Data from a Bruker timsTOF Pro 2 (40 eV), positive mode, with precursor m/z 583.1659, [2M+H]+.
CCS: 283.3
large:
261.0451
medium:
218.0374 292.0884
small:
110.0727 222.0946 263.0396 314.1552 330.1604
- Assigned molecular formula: C12H13N5O2S
- From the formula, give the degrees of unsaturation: 9
- Propose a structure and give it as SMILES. CNC(=O)NC(=O)CSc1nncn1-c1ccccc1
